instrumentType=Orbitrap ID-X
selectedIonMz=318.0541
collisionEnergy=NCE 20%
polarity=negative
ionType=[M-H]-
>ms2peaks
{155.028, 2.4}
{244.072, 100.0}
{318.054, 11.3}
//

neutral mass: 319.0627
formula: C14H13N3O4S
precursor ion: C14H12N3O4S-
groups: amide, thioether, benzene ring, pyrimidine
smiles: Cc1cc(=O)nc(SCC(=O)Nc2ccc3c(c2)OCO3)[nH]1
